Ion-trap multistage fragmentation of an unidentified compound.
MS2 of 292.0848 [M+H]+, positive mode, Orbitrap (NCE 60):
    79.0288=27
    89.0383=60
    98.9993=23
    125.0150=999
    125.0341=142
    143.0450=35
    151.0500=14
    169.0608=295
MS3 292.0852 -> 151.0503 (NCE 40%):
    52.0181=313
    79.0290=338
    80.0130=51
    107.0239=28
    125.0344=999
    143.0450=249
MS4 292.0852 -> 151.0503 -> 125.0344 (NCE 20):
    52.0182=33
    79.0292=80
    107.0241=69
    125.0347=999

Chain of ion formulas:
C14H15ClN3O2+ -(C7H8ClN)-> C7H7N2O2+ -(C2H2)-> C5H5N2O2+
Formula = C14H14ClN3O2
Smiles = O=C(NCc1ccc(Cl)cc1)c1cn2c(n1)COCC2
